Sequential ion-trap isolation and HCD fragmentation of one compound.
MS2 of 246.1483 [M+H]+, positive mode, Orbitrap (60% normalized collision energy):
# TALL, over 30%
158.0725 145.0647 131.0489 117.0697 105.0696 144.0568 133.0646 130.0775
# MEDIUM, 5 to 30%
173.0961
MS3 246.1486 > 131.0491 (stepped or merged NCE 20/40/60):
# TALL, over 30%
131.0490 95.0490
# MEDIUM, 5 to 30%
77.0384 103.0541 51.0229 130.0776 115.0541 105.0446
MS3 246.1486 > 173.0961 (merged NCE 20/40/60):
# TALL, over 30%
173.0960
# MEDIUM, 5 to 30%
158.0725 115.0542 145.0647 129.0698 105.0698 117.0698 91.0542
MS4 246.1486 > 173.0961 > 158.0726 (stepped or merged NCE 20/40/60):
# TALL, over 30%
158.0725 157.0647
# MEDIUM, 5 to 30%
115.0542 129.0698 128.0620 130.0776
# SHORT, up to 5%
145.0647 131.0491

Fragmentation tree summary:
C15H20NO2+ -(C6H13NO)-> C9H7O+
C15H20NO2+ -(C3H7NO)-> C12H13O+ -(CH3)-> C11H10O+
Q: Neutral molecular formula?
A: C15H19NO2
Q: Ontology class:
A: Organoheterocyclic compounds > Coumarans
Q: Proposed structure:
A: CCC(=O)NCC1CC1c1cccc2c1CCO2
Q: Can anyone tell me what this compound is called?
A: Tasimelteon
